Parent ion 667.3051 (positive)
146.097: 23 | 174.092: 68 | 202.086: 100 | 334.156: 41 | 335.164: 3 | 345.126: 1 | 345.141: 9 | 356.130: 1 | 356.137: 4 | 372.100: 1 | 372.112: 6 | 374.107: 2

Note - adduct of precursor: [2M+H]+. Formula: C20H19N3O2. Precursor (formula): C40H39N6O4+. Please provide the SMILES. c1cccc2c1CCCC(=O)N2CC(=O)Nc1cc(C#N)ccc1C. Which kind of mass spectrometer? Bruker timsTOF Pro 2. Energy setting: stepped 20/40/60 eV. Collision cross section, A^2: 255.2.
